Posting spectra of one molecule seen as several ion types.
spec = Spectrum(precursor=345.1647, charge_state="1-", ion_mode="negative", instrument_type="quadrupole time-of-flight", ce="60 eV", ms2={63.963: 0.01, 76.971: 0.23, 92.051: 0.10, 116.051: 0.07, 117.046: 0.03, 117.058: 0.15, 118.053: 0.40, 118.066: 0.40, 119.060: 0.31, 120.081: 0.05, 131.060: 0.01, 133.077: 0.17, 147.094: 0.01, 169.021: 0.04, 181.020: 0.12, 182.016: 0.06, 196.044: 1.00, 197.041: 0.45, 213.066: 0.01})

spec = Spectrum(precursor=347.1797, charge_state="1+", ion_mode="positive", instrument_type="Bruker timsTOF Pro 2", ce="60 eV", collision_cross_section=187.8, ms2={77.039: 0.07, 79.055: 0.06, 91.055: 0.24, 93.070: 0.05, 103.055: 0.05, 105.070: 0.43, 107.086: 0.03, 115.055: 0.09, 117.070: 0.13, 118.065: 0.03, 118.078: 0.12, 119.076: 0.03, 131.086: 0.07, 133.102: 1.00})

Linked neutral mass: 346.1720 from 345.1647 as [M-H]-, 346.1724 from 347.1797 as [M+H]+
- What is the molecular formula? C19H26N2O2S
- Which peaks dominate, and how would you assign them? from the [M-H]- precursor, 196.044 C9H10NO2S-; 133.077 C8H9N2-; 118.066 C8H8N-; 117.058 C8H7N-; 76.971 CHO2S-
- Annotated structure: Cc1cc(C)c(CNC(C)c2cccc(NS(C)(=O)=O)c2)cc1C
